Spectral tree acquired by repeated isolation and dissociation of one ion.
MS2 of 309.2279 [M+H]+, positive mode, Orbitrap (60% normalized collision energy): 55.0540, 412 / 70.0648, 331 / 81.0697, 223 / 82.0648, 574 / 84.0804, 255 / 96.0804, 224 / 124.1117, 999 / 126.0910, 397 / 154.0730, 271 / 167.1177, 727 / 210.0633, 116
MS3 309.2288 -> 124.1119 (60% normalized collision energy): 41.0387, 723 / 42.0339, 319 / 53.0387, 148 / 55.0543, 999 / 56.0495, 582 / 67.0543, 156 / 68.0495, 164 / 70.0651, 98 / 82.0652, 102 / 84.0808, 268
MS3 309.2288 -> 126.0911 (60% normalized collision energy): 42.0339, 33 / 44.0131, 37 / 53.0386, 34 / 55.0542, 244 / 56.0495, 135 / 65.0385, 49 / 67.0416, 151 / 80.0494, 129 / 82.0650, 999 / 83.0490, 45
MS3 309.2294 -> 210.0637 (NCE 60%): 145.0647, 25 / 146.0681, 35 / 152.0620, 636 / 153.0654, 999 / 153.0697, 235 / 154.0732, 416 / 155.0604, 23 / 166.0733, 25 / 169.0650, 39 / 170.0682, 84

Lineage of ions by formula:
C16H29N4O2+ -(C8H15N3O2)-> C8H14N+
C16H29N4O2+ -(C9H17N3O)-> C7H12NO+
- Proposed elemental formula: C16H28N4O2
- Proposed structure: NC(=O)CC1CCN(C(=O)NC2CCN(C3CC3)CC2)CC1
